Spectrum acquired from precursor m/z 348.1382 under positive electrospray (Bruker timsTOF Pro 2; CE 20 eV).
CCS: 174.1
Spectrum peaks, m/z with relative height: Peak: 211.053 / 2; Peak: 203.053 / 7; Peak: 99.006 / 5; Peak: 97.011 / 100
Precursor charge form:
[M+H]+
Formula:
C17H21N3O3S
Write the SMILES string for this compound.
c1ccc(COc2ccc(CN(C)CC(=O)NC(=O)NC)cc2)s1
Proper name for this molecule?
3-methyl-1-{2-[methyl({4-[(thiophen-2-yl)methoxy]phenyl}methyl)amino]acetyl}urea
